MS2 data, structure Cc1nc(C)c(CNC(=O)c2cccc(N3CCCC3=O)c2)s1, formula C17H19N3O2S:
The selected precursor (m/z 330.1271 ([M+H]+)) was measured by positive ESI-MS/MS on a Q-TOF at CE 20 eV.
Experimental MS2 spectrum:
Intense, over 30%: 330.127 [C17H20N3O2S+]; 188.071 [C11H10NO2+]; 126.038 [C6H8NS+]; 114.038 [C5H8NS+]
Moderate, 5 to 30%: 205.098 [C11H13N2O2+]
Faint, up to 5%: 217.098 [C12H13N2O2+]
